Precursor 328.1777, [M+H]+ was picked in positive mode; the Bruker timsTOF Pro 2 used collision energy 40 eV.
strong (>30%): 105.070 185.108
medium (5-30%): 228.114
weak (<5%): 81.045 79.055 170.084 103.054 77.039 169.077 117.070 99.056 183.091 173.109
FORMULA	C17H21N5O2
SMILES	O=C1CN(C(=O)NCc2nccn2CCc2ccccc2)CCN1
NAME	3-oxo-N-{[1-(2-phenylethyl)-1H-imidazol-2-yl]methyl}piperazine-1-carboxamide
